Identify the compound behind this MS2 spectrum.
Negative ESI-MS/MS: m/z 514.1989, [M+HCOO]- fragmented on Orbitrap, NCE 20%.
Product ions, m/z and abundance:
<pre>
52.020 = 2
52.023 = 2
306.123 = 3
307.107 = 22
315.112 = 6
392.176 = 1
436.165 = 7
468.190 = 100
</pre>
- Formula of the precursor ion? C29H28N3O6-
- MS2 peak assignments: 436.165 C27H22N3O3-, 315.112 C20H15N2O2-, 307.107 C18H15N2O3-
- Interpret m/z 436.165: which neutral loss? C2H6O3
- Top-ranked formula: C28H27N3O4
- Count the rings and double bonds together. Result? 17
- Tentative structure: COC(=O)C(Cc1ccccc1)NC(=O)C(Cc1c[nH]c2ccccc12)NC(=O)c1ccccc1
